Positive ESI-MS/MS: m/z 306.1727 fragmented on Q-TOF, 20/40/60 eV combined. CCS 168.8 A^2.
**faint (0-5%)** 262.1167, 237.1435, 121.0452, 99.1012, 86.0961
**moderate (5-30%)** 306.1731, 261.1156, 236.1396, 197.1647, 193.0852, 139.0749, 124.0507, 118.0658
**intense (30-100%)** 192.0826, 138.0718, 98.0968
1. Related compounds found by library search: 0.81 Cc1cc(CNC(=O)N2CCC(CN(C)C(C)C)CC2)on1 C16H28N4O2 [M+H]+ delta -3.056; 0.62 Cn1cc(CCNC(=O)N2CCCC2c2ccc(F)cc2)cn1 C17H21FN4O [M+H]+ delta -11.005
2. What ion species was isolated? [M+H]+
3. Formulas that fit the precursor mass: C15H20FN5O (+0.8 ppm), C14H27NO4S (-2.1 ppm), C15H28FNS2 (+2.3 ppm); 17 CHNOPSFCl formulas within 10 ppm
4. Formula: C15H20FN5O
5. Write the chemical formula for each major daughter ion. 261.1156 C13H14FN4O+; 192.0826 C11H11FNO+; 138.0718 C8H9FN+
6. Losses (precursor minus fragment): C2H7N (dimethylamine or ethylamine) to 261.1156
7. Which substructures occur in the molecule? amide, tertiary amine, benzene ring, aryl fluoride
8. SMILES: CN(C)C(CNC(=O)CCn1cncn1)c1cccc(F)c1
